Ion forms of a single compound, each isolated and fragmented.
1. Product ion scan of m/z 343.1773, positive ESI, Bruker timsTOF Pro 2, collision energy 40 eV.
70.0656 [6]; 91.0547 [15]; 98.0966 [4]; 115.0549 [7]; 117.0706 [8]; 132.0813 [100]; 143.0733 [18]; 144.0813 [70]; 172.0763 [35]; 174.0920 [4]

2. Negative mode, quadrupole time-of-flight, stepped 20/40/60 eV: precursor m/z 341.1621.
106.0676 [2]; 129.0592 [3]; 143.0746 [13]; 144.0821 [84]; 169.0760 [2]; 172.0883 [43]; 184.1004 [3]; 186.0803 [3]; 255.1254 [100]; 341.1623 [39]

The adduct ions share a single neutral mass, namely 342.1700 from 343.1773 as [M+H]+, 342.1694 from 341.1621 as [M-H]-.
FORMULA	C18H22N4O3
FRAGMENTS	from the [M-H]- precursor, 255.1254 C14H15N4O-; 172.0883 C10H10N3-
SMILES	Cc1ccc(-n2nnc(C(=O)N(CC(C)C(=O)O)C3CC3)c2C)cc1
